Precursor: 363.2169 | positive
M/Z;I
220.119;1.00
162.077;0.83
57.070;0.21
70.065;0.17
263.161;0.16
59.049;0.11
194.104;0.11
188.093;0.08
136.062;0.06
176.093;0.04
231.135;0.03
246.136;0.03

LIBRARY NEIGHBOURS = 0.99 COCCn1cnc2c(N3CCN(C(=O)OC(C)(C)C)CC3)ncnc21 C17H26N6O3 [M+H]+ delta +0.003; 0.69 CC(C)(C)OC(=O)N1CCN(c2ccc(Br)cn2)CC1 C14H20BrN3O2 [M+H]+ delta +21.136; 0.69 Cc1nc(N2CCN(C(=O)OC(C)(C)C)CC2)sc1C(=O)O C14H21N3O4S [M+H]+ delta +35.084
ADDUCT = [M+H]+
FORMULA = C22H26N4O
NAME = 1-[2-(4-ETHYLPHENYL)IMIDAZO[1,2-A]PYRIDINE-6-CARBONYL]-4-METHYL-1,4-DIAZEPANE
SMILES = c1(-c2cn3cc(C(=O)N4CCCN(C)CC4)ccc3n2)ccc(CC)cc1
INSTRUMENT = Orbitrap ID-X
COLLISION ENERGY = NCE 60%
